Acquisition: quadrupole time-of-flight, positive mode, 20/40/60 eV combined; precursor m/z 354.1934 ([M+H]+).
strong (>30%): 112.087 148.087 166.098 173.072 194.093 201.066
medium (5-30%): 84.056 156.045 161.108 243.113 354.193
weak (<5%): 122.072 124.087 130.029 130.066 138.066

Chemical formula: C19H23N5O2
SMILES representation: CCc1cc(NC(=O)CCc2nc(-c3ccc(C(C)C)cc3)no2)[nH]n1
